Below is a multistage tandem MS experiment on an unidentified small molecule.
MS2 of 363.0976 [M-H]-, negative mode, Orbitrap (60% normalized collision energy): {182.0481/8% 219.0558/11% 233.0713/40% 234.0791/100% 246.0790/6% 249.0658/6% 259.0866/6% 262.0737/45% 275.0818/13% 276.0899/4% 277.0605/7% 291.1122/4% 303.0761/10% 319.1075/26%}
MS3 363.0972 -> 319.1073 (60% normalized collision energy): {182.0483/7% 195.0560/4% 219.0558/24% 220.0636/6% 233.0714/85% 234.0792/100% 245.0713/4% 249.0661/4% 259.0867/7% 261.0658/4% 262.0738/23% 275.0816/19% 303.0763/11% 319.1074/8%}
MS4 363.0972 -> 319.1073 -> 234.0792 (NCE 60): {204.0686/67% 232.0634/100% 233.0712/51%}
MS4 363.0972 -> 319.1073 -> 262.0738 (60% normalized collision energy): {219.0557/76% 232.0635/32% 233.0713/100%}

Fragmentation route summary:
C20H15N2O5- -(CO2)-> C19H15N2O3- -(C4H5O2)-> C15H10N2O-
C20H15N2O5- -(CO2)-> C19H15N2O3- -(C3H5O)-> C16H10N2O2-
{"formula": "C20H16N2O5", "smiles": "CCC1(O)C(=O)OCc2c1cc1n(c2=O)Cc2cc3cc(O)ccc3nc2-1", "name": "10-Hydroxycamptothecin", "main_genus": "Camptotheca"}
